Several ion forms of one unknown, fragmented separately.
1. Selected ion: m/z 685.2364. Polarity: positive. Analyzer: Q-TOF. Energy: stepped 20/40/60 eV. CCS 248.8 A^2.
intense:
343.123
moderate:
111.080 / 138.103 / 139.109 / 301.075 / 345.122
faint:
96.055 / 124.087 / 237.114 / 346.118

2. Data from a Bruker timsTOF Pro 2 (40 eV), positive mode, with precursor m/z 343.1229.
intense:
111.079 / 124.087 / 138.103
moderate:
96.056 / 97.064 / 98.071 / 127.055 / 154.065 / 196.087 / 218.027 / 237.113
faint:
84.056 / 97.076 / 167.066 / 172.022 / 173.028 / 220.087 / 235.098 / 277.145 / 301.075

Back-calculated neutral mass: 342.1146 from 685.2364 as [2M+H]+, 342.1156 from 343.1229 as [M+H]+.
Question: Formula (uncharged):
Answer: C17H18N4O2S
Question: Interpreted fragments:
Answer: from the [2M+H]+ precursor, 343.123 C17H19N4O2S+, 301.075 C14H13N4O2S+, 138.103 C7H12N3+, 124.087 C6H10N3+
Question: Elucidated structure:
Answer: CCCn1c(C)nnc1CN1c2cccc3cccc(c23)S1(=O)=O
